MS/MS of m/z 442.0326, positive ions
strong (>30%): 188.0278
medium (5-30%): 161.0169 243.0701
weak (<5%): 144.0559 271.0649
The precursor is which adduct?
[M+H]+
exact_mass_neutral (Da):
441.0259
So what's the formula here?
C19H16BrN5OS
Give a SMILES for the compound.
CCc1nnc2c(SCC(=O)Nc3ccccc3Br)nc3ccccc3n12
Instrument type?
Orbitrap ID-X
Energy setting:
NCE 60
